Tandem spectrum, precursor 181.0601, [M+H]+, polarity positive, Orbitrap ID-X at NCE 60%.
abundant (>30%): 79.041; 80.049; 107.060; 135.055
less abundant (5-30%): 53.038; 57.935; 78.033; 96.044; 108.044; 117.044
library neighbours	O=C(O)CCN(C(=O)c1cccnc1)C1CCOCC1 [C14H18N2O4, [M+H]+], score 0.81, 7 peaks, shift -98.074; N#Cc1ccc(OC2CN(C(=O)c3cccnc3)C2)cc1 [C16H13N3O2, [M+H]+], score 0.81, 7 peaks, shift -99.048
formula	C8H8N2O3
class	Organic acids and derivatives > Carboxylic acids and derivatives > Amino acids, peptides, and analogues
name	Nicotinuric acid
smiles	O=C(O)CNC(=O)c1cccnc1
